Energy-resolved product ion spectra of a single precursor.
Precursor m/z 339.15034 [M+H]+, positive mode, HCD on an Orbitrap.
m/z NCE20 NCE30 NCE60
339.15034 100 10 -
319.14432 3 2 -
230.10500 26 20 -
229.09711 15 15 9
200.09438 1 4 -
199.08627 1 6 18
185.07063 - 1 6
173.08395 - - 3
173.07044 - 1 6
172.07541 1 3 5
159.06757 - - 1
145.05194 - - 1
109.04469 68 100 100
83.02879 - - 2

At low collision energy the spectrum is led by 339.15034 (C20H20FN2O2+); at high energy, 109.04469 (C7H6F+) takes over.
Suggest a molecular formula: C20H19FN2O2. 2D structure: Fc1ccc(COc2cccc3ccc(N4CCOCC4)nc23)cc1.
